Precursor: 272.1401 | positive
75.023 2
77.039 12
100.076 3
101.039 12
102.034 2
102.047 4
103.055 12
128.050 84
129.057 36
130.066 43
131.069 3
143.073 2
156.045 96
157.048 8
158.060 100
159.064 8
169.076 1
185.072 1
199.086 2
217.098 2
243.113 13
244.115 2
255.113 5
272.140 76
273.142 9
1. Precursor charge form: [M+H]+
2. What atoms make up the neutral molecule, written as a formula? C15H17N3O2
3. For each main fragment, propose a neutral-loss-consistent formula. 243.113 C14H15N2O2+; 158.060 C10H8NO+; 156.045 C10H6NO+; 130.066 C9H8N+; 128.050 C9H6N+
4. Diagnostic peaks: 100.076 = methylene-morpholinium, 77.039 = phenyl
5. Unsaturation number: 9
6. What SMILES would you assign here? NCC1CN(C(=O)c2cccc3ncccc23)CCO1
7. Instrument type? Bruker timsTOF Pro 2
8. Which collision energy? stepped 20/40/60 eV
